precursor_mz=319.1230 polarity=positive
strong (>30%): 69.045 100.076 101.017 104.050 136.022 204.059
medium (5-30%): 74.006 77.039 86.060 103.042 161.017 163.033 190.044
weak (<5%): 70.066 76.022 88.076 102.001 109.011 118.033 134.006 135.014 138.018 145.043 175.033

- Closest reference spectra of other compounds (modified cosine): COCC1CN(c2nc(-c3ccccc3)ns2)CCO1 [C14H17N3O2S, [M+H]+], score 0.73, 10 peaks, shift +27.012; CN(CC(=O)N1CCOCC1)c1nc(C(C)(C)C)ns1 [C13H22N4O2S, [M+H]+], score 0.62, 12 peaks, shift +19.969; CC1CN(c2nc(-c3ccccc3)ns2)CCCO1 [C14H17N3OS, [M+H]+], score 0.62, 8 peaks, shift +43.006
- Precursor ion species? [M+H]+
- What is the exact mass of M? 318.1150
- Anyone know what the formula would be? C15H18N4O2S
- Annotate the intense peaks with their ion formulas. 204.059 C10H10N3S+, 163.033 C8H7N2S+, 100.076 C5H10NO+, 77.039 C6H5+, 69.045 C3H5N2+
- Which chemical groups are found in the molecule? amide, benzene ring, morpholine
- Write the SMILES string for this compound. CN(CC(=O)N1CCOCC1)c1nc(-c2ccccc2)ns1
- Identified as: 2-[methyl(3-phenyl-1,2,4-thiadiazol-5-yl)amino]-1-(morpholin-4-yl)ethan-1-one
- Instrument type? Bruker timsTOF Pro 2
- CE: 60 eV
- Collision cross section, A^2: 174.3
